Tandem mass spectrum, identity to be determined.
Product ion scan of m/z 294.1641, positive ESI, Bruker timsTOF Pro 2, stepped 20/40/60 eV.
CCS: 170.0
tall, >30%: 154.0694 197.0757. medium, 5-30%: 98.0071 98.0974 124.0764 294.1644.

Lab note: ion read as [M+H]+, so M = 294.1641 - 1.0073 = 293.1568 Da.
Within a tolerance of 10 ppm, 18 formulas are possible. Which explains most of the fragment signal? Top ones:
C15H23N3OS +2.2 ppm, 100%
C13H28NO2PS -3.5 ppm, 100%
C12H21F2N3O3 +5.9 ppm, 100%
C11H23N3O6 -6.4 ppm, 65%
C8H20FN9S +7.4 ppm, 100%
Explained-intensity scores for C15H23N3OS and C12H21F2N3O3 are indistinguishable; the molecular formula is C15H23N3OS (+2.2 ppm, RDBE 6).
Explaining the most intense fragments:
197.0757 C9H13N2OS+, loss of C6H11N
154.0694 C8H12NS+, loss of C7H12N2O
124.0764 C7H10NO+, loss of C8H14N2S
98.0974 C6H12N+, loss of C9H12N2OS
98.0071 C4H4NS+, loss of C11H20N2O
Fragments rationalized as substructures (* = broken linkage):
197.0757 *C(=O)NCc1csc(C(C)(C)C)n1
154.0694 *Cc1csc(C(C)(C)C)n1
124.0764 *C(=O)N(CC=C)CC=C
98.0974 *N(CC=C)CC=C
This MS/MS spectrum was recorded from C=CCN(CC=C)C(=O)NCc1csc(C(C)(C)C)n1, which has the formula C15H23N3OS.
